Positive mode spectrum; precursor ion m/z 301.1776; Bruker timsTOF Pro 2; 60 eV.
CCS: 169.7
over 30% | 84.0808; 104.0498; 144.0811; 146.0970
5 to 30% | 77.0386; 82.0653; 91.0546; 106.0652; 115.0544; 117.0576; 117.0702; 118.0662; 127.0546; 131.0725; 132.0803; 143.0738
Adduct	[M+H]+
Formula	C15H20N6O
Smiles	CN(Cc1nnnn1C)C1CCCN(c2ccccc2)C1=O
Name	3-{methyl[(1-methyl-1H-1,2,3,4-tetrazol-5-yl)methyl]amino}-1-phenylpiperidin-2-one
